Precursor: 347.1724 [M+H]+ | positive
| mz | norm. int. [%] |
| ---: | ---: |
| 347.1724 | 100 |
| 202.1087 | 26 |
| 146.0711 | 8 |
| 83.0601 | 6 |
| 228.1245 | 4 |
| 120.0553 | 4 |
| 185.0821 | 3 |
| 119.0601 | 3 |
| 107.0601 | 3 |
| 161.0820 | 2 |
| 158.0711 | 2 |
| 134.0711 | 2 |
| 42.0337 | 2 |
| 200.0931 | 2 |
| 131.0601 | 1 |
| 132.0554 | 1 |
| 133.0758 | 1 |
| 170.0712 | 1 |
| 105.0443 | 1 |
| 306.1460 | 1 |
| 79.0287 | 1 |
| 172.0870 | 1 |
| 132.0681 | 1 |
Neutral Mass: 346.1654
Formula: C18H18N8
Smiles: Cc1ccn(-c2ccc(N3CCN(c4cccnc4C#N)CC3)nn2)n1
Instrument: Orbitrap ID-X
Collision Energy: NCE 20/45/60 merged
